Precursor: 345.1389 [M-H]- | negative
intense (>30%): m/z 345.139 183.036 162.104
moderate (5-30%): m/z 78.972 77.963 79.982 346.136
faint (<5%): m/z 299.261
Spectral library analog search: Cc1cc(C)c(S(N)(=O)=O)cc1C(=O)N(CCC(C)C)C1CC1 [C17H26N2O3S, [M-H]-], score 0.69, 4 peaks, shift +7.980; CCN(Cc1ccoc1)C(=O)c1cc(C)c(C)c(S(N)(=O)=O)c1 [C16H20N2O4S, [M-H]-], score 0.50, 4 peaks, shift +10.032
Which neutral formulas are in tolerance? C17H22N4O2S (-0.5 ppm), C11H25Cl2FN6O (+3.1 ppm), C12H22F4N4OS (+3.3 ppm), C13H23F4N2O2P (+8.2 ppm), C12H19F5N4O2 (+9.7 ppm); 68 CHNOPSFCl formulas within 10 ppm
State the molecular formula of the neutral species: C17H22N4O2S
Connectivity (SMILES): Cc1nc2c(c(NCc3ccc(S(N)(=O)=O)c(C)c3)n1)CCCC2
Proper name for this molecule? 2-methyl-4-{[(2-methyl-5,6,7,8-tetrahydroquinazolin-4-yl)amino]methyl}benzene-1-sulfonamide
Instrument: Bruker timsTOF Pro 2
Collision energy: 40 eV
CCS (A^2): 208.2
